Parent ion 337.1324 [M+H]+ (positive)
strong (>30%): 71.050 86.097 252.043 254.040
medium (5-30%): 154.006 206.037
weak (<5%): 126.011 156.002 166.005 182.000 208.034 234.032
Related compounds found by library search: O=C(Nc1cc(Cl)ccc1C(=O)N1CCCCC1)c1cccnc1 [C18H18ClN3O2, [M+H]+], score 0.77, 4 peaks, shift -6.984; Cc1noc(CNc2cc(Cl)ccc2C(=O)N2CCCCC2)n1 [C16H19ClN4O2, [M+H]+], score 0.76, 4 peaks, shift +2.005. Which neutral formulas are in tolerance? C9H19F3N4O6 (-1.6 ppm), C17H21ClN2O3 (+3.1 ppm), C11H22F2O9 (+5.8 ppm), C13H22F5O2P (-7.8 ppm); 66 CHNOPSFCl formulas within 10 ppm. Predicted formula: C17H21ClN2O3. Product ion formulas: 252.043 C12H11ClNO3+, 234.032 C12H9ClNO2+, 206.037 C11H9ClNO+, 182.000 C8H5ClNO2+, 166.005 C8H5ClNO+, 154.006 C7H5ClNO+, 86.097 C5H12N+, 71.050 C4H7O+. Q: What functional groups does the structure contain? amide; benzene ring; piperidine; aryl chloride. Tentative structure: O=C(Nc1cc(Cl)ccc1C(=O)N1CCCCC1)C1CCCO1. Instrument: Bruker timsTOF Pro 2. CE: 20/40/60 eV combined. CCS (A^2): 178.1.
